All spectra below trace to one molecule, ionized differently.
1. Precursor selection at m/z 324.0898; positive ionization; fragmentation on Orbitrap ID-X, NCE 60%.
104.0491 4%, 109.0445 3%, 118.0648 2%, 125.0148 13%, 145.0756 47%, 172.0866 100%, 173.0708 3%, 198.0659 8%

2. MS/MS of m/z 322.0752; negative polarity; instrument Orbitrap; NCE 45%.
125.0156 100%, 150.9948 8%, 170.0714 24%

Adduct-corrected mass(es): 323.0825 from 324.0898 as [M+H]+, 323.0825 from 322.0752 as [M-H]-.
Question: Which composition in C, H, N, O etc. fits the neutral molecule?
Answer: C18H14ClN3O
Question: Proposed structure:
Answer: O=C(Cc1ccc(Cl)cc1)Nc1cnc(-c2ccccc2)nc1
